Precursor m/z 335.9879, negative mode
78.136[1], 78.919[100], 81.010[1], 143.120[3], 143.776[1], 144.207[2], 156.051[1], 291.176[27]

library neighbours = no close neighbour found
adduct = [M-H]-
formula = C14H12BrNO4
fragments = 78.919 Br-
groups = carboxylic acid, amide, benzene ring, furan, aryl bromide
smiles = O=C(O)c1ccc(CCNC(=O)c2coc(Br)c2)cc1
name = 4-{2-[(5-bromofuran-3-yl)formamido]ethyl}benzoic acid
instrument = Bruker timsTOF Pro 2
collision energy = 40 eV
ccs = 174.6
